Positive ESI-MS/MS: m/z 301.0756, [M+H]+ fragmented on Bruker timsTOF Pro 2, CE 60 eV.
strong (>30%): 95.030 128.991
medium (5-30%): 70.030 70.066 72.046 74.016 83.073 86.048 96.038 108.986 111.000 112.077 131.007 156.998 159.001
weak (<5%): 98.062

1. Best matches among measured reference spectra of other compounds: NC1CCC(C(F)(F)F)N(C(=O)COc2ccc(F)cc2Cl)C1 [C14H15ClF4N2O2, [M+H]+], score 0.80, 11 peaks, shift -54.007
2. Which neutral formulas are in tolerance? C13H14ClFN2O3 (+2.1 ppm), C9H15F3N4S2 (-2.3 ppm), C11H14Cl2N6 (+8.7 ppm); 53 CHNOPSFCl formulas within 10 ppm
3. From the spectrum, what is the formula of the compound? C13H14ClFN2O3
4. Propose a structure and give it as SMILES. NC(=O)C1CCN(C(=O)COc2ccc(F)cc2Cl)C1
